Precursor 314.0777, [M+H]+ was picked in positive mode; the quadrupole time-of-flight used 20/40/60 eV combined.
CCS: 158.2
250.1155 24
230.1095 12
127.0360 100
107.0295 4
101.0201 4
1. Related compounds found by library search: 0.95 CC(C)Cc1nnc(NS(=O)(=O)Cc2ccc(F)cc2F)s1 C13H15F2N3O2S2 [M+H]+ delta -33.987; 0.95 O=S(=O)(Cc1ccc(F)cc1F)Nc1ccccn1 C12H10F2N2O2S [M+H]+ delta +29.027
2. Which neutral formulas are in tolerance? C9H16ClF4NO4 (+0.1 ppm), C13H13F2N3O2S (+2.5 ppm), C16H7N7O (-2.5 ppm), C10H12ClN7O3 (+4.5 ppm), C9H12N7O4P (+5.1 ppm); 58 CHNOPSFCl formulas within 10 ppm
3. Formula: C13H13F2N3O2S
4. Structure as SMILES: Cc1cc(C)nc(NS(=O)(=O)Cc2ccc(F)cc2F)n1
5. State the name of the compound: 1-(2,4-difluorophenyl)-N-(4,6-dimethylpyrimidin-2-yl)methanesulfonamide
